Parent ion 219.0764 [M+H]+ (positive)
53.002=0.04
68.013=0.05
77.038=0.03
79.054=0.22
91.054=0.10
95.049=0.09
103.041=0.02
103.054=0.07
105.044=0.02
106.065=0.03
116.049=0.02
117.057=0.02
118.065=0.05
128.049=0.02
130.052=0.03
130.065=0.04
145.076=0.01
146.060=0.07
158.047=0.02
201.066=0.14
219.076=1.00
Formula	C11H10N2O3
Precursor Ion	C11H11N2O3+
Smiles	Cc1ccc(-n2[nH]c(C(=O)O)cc2=O)cc1
Name	1-(4-methylphenyl)-5-oxo-2,5-dihydro-1H-pyrazole-3-carboxylic acid
Instrument	Orbitrap ID-X
Collision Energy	merged NCE 15/20/60
